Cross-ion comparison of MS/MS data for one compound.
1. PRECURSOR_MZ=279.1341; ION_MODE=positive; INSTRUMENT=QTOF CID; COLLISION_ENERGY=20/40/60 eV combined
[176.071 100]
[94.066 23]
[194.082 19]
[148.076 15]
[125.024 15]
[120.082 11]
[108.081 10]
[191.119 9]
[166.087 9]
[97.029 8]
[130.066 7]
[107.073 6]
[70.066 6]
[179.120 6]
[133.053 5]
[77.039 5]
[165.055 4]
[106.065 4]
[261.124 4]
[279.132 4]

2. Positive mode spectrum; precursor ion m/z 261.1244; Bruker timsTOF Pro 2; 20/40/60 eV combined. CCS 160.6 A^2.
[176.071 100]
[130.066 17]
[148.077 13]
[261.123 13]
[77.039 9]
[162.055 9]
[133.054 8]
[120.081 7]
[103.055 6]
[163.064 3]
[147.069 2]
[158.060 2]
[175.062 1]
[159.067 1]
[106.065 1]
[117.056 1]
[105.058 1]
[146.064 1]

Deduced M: 278.1268 from 279.1341 as [M+H]+; 278.1277 from 261.1244 as [M+H-H2O]+.
Q: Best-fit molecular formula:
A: C14H18N2O4
Q: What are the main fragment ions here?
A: from the [M+H-H2O]+ precursor, 176.071 C10H10NO2+, 162.055 C9H8NO2+, 148.077 C9H10NO+, 133.054 C8H7NO+, 130.066 C9H8N+
Q: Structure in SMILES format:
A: O=C(CN(Cc1cc(=O)c(O)co1)C1CC1)NC1CC1
Q: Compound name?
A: N-cyclopropyl-2-{cyclopropyl[(5-hydroxy-4-oxo-4H-pyran-2-yl)methyl]amino}acetamide
